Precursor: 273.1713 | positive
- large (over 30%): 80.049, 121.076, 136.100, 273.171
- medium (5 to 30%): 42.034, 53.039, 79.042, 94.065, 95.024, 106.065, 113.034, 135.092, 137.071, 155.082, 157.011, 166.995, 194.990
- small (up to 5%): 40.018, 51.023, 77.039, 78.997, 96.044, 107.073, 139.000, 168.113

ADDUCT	[M+H]+
FORMULA	C15H20N4O
SMILES	CC(c1ccncc1)N(C)C(=O)c1ccn(C(C)C)n1
INSTRUMENT	Orbitrap ID-X, MSn scans merged into one pseudo-MS2
COLLISION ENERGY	NCE 20/30/40/45/60 merged
